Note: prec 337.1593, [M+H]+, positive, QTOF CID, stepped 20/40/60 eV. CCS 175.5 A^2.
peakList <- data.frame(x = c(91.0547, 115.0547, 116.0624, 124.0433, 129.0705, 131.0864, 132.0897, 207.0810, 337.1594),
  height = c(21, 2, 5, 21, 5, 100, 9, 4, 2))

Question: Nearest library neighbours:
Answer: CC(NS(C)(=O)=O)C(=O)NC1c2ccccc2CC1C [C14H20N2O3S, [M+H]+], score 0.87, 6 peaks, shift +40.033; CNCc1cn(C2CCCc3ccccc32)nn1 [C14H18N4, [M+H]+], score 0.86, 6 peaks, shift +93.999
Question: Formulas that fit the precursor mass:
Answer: C15H21FN6S (-3.6 ppm), C17H24N2O3S (+3.7 ppm), C20H20F4 (+5.7 ppm), C16H23F3O4 (-8.4 ppm); 47 CHNOPSFCl formulas within 10 ppm
Question: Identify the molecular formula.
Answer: C17H24N2O3S
Question: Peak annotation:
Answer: 131.0864 C10H11+, 124.0433 C3H10NO2S+, 91.0547 C7H7+
Question: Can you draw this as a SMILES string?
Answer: CS(=O)(=O)CCNC(=O)N(C1CC1)C1CCCc2ccccc21
